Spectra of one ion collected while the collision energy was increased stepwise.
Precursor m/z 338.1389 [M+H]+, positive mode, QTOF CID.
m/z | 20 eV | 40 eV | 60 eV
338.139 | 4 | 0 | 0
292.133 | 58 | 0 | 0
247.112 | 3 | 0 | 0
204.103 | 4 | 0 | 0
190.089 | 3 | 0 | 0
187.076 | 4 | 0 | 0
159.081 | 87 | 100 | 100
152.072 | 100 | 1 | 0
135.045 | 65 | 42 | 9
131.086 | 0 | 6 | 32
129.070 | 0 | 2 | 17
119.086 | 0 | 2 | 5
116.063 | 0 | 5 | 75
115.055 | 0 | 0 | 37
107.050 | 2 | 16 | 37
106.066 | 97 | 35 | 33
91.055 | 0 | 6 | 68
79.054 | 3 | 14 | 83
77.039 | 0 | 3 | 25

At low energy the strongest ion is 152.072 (C8H10NO2+), but at high energy 159.081 (C11H11O+) outgrows it.
fragments: 292.133 C19H18NO2+; 159.081 C11H11O+; 152.072 C8H10NO2+; 135.045 C8H7O2+; 131.086 C10H11+; 129.070 C10H9+; 116.063 C9H8+; 115.055 C9H7+
formula: C20H19NO4
smiles: Cc1ccc2c(CC(=O)NC(C(=O)O)c3ccccc3)coc2c1C
